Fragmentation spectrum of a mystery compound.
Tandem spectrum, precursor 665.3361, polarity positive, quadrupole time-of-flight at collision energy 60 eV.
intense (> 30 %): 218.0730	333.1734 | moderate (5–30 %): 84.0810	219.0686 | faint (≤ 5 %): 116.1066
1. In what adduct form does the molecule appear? [2M+H]+
2. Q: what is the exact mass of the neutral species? 332.1649
3. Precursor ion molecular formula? C34H43F2N8O4+
4. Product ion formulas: 218.0730 C11H9FN3O+; 84.0810 C5H10N+
5. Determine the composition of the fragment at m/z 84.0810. C5H10N+
6. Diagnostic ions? 84.0810 = tetrahydropyridinium (piperidine type)
7. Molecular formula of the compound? C17H21FN4O2
8. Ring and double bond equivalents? 9
9. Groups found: methoxy; urea; benzene ring; piperidine; imidazole; aryl fluoride
10. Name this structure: N-{[3-fluoro-4-(1H-imidazol-1-yl)phenyl]methyl}-3-methoxypiperidine-1-carboxamide
11. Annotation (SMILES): COC1CCCN(C(=O)NCc2ccc(-n3ccnc3)c(F)c2)C1
